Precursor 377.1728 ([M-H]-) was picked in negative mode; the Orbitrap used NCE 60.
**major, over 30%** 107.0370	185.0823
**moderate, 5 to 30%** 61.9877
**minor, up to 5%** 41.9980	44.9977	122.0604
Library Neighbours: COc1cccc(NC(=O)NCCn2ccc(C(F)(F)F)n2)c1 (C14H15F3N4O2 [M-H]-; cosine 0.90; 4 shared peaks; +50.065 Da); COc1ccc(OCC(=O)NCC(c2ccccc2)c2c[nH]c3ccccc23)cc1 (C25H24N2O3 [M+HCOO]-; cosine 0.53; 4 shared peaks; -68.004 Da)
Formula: C20H22N6O2
Precursor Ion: C20H21N6O2-
Fragments: 41.9980 CNO-
Smiles: COc1ccccc1NC(=O)NCCn1nc(-c2cnccn2)cc1C1CC1
